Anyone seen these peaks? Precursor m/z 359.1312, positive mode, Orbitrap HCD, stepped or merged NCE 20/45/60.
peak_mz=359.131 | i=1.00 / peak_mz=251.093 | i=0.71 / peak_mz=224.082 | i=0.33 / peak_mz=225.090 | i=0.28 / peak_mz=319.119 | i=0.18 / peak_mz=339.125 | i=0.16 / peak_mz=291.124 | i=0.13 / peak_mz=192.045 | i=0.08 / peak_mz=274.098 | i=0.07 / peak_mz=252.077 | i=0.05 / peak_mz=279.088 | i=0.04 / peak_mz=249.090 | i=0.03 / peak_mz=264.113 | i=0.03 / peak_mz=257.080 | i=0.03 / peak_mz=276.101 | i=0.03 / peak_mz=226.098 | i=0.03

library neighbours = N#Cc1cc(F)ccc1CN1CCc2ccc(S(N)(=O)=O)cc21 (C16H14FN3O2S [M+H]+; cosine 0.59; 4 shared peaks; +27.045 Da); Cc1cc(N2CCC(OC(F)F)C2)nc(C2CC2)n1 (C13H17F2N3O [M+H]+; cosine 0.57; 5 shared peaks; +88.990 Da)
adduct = [M+H]+
formula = C18H16F2N4O2
precursor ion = C18H17F2N4O2+
fragments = 339.125 C18H16FN4O2+, 319.119 C18H15N4O2+, 291.124 C17H15N4O+, 279.088 C15H11N4O2+, 252.077 C14H10N3O2+, 251.093 C14H11N4O+, 224.082 C13H10N3O+
smiles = Cn1c(=O)[nH]c2ncc(-c3cccc(C(=O)NC4(C(F)F)CC4)c3)cc21
